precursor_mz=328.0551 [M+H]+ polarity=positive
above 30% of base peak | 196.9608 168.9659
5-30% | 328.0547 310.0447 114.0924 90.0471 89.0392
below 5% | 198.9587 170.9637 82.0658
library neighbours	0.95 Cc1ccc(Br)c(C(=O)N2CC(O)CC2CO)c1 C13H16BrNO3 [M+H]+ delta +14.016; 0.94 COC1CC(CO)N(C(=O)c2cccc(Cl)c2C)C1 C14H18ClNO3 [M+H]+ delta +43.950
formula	C14H18BrNO3
smiles	COC1CC(CO)N(C(=O)c2cccc(Br)c2C)C1
instrument	Bruker timsTOF Pro 2
collision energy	stepped 20/40/60 eV
ccs	164.0
